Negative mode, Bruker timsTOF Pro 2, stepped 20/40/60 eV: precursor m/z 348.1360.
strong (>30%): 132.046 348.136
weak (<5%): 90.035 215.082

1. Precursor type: [M-H]-
2. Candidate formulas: C11H21FN7O3P (+1.5 ppm), C20H19N3O3 (+1.8 ppm), C20H19F4N (-6.0 ppm), C14H24ClN3O5 (+8.1 ppm), C12H26F2NO6P (-9.5 ppm); 65 CHNOPSFCl formulas within 10 ppm
3. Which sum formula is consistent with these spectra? C20H19N3O3
4. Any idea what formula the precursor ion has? C20H18N3O3-
5. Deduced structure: Cc1ccc2oc(C(=O)Nc3cccc(CN4CCCC4=O)c3)cc2n1
